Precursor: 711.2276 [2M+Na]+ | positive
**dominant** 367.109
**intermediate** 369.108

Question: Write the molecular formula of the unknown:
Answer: C18H20N2O3S
Question: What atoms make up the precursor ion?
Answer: C36H40N4NaO6S2+
Question: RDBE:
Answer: 10
Question: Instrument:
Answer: Bruker timsTOF Pro 2
Question: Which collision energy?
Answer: 40 eV
Question: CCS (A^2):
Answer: 260.4
